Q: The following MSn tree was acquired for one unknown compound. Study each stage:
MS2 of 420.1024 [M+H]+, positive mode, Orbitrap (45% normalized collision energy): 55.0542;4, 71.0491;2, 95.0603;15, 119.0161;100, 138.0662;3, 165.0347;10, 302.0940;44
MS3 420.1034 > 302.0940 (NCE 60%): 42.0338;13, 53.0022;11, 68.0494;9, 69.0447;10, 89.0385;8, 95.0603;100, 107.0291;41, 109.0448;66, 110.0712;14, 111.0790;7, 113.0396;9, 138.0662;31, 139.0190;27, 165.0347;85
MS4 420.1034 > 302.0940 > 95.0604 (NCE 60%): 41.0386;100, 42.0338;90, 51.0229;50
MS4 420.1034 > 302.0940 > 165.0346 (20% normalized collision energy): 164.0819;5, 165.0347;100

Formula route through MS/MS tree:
C19H19FN3O5S+ -(C4H6O2S)-> C15H13FN3O3+ -(C10H6FNO3)-> C5H7N2+
C19H19FN3O5S+ -(C4H6O2S)-> C15H13FN3O3+ -(C6H7N3O)-> C9H6FO2+
Empirical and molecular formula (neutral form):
C19H18FN3O5S
Deduced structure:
Cc1nn(C2CCS(=O)(=O)C2)c(C)c1NC(=O)c1cc(=O)c2ccc(F)cc2o1
